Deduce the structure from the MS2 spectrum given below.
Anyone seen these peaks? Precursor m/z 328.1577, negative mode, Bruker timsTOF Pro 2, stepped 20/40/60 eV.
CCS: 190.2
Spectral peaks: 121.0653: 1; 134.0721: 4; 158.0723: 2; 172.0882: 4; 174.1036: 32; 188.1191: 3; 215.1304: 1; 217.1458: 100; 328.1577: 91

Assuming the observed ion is [M-H]-, M is 328.1577 + 1.0073 = 329.1650 Da.
formula_candidates=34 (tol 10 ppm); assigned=C17H20FN5O; error=-0.6 ppm; rdbe=10
Assign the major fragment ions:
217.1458 C12H17N4-, loss of C5H2FNO
188.1191 C11H14N3-, loss of C6H5FN2O
174.1036 C10H12N3-, loss of C7H7FN2O
172.0882 C10H10N3-, loss of C7H9FN2O
134.0721 C7H8N3-, loss of C10H11FN2O
Structure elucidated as C1(C2CN(C(=O)c3cc(F)c[nH]3)CC2c2nc(C3CC3)n[nH]2)CC1; its formula is C17H20FN5O.
